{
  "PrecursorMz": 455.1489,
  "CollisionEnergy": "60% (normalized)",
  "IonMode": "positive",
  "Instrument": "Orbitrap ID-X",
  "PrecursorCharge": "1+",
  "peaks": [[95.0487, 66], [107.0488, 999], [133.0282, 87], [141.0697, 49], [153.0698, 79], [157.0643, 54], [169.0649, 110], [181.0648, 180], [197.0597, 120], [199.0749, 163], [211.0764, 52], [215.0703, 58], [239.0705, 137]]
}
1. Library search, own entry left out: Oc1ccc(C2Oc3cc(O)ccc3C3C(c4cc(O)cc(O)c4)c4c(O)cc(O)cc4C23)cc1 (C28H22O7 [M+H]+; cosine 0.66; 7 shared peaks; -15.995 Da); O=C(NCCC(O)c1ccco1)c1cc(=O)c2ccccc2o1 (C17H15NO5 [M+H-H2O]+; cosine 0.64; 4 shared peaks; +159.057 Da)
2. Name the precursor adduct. [M+H]+
3. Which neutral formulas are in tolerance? C28H22O6 (0.0 ppm), C19H32FO5PS2 (+0.8 ppm), C29H23FO2S (+3.0 ppm); 147 CHNOPSFCl formulas within 5 ppm
4. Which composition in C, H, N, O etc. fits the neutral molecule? C28H22O6
5. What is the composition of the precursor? C28H23O6+
6. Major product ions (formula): 239.0705 C15H11O3+, 199.0749 C13H11O2+, 197.0597 C13H9O2+, 181.0648 C13H9O+, 107.0488 C7H7O+
7. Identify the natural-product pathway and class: Shikimates and Phenylpropanoids; Stilbenoids; Oligomeric stibenes
8. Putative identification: Epsilon-viniferin
9. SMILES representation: Oc1ccc(C=Cc2cc(O)cc3c2C(c2cc(O)cc(O)c2)C(c2ccc(O)cc2)O3)cc1
10. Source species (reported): Vitis vinifera, Gnetum parvifolium, Vitis heyneana, Gnetum latifolium and 39 more
